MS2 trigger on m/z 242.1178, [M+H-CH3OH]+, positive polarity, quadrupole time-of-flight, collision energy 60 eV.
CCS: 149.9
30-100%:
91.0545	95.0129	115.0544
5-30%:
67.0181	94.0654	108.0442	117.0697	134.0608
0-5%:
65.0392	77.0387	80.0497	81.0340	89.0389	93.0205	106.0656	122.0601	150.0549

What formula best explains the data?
C16H19NO3
So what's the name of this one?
N-(1-methoxy-3-phenylpropan-2-yl)-N-methylfuran-3-carboxamide
Annotated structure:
COCC(Cc1ccccc1)N(C)C(=O)c1ccoc1
